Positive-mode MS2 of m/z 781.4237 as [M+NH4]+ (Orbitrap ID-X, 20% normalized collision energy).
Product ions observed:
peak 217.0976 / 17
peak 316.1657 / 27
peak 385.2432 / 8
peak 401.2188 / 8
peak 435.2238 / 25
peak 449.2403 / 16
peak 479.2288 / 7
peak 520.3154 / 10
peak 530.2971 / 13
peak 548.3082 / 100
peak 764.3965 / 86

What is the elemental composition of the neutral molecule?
C39H53N7O9
Deduced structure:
C(C)(CC)C1NC(=O)C2CCCN2C(=O)C(C(C)C)NC(=O)c2ccccc2NC(=O)C(Cc2ccc(O)cc2)NC(=O)C(C)NC(=O)C(C(C)O)NC1=O
